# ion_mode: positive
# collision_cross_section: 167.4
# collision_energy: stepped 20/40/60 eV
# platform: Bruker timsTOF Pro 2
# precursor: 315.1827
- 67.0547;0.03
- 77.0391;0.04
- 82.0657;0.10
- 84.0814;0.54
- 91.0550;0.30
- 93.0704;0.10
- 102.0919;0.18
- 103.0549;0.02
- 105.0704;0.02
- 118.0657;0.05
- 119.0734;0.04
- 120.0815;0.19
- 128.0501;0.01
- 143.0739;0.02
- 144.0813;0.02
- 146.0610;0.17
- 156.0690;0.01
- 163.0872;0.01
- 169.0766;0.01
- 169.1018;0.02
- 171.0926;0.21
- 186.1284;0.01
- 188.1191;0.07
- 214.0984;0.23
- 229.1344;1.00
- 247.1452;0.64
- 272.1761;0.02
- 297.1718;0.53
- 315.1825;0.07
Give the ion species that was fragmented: [M+H]+
What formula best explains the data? C17H22N4O2
Does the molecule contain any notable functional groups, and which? alcohol, urea, benzene ring, pyrazole
What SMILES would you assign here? O=C(NCc1ccc(Cn2cccn2)cc1)NCC1(O)CCC1
